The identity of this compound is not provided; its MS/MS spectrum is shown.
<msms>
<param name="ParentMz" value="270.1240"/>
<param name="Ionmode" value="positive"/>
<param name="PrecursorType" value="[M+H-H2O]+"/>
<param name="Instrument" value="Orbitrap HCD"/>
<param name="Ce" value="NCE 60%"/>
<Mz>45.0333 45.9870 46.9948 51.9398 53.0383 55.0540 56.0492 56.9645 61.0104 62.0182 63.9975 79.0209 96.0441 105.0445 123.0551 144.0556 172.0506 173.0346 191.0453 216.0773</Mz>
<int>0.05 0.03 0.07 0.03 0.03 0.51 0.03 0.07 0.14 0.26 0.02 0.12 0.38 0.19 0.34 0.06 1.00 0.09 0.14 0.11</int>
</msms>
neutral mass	287.1270
precursor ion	C15H16N3O2+
fragments	216.0773 C11H10N3O2+, 173.0346 C9H5N2O2+, 172.0506 C9H6N3O+, 96.0441 C5H6NO+, 55.0540 C4H7+
formula	C15H17N3O3
rdbe	9
groups	amide, alcohol, pyridine, pyrimidine
smiles	O=C(c1cnc2ccccn2c1=O)N(CCO)C1CCC1
